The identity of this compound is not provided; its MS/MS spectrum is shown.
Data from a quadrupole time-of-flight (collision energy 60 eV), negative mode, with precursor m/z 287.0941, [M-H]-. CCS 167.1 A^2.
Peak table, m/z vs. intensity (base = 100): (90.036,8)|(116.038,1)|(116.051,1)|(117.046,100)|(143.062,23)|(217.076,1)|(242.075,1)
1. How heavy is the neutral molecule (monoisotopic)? 288.1011
2. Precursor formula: C17H11N4O-
3. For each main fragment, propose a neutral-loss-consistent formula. 143.062 C9H7N2-, 117.046 C7H5N2-
4. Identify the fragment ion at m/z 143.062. C9H7N2-
5. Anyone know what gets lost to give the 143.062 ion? C8H4N2O
6. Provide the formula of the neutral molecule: C17H12N4O
7. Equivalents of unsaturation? 14
8. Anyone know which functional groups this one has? amide; benzene ring; pyridine; pyrazole
9. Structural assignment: O=C(Nc1ccc2ncccc2c1)c1cccc2cn[nH]c12
